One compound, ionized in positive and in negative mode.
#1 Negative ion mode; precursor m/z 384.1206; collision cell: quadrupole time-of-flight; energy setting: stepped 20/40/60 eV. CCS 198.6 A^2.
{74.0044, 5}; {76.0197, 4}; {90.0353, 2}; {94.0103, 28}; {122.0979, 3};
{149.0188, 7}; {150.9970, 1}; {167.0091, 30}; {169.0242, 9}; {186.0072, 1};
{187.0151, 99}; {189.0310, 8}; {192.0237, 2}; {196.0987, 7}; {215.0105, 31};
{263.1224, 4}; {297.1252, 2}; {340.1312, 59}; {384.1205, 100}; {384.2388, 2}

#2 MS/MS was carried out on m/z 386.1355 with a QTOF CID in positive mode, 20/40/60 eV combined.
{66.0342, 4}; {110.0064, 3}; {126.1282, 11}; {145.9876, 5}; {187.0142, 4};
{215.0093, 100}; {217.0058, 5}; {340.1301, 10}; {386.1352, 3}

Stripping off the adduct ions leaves 385.1279 from 384.1206 as [M-H]-; 385.1282 from 386.1355 as [M+H]+.
Q: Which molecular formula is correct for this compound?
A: C17H21F2N3O3S
Q: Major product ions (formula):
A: from the [M+H]+ precursor, 340.1301 C16H20F2N3OS+, 215.0093 C8H5F2N2OS+, 126.1282 C8H16N+, 66.0342 C4H4N+
Q: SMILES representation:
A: C1CCC(CC(NC(=O)c2cc3c(C(F)F)nn(C)c3s2)C(=O)O)CC1
